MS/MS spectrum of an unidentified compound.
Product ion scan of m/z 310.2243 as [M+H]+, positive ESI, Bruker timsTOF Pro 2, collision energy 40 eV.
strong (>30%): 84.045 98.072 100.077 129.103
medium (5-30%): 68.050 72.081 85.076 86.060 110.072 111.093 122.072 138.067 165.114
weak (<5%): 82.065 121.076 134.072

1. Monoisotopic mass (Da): 309.2165
2. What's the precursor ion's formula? C15H28N5O2+
3. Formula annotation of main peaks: 129.103 C6H13N2O+; 100.077 C5H10NO+; 98.072 C4H8N3+; 85.076 C4H9N2+; 84.045 C4H6NO+
4. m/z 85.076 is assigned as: C4H9N2+
5. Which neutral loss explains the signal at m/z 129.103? C9H15N3O
6. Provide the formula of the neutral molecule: C15H27N5O2
7. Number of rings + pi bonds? 5
8. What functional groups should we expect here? amide, alcohol, secondary amine, tertiary amine, pyrrolidine, pyrazole
9. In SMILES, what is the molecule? N(C(=O)CN(C)C1CNCC1O)c1cc(C)nn1C(C)(C)C
